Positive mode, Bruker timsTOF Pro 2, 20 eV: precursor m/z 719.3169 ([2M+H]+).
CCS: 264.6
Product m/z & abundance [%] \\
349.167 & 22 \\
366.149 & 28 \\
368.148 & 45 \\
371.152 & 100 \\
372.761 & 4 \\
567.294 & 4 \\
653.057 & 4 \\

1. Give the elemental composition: C18H19F2N5O
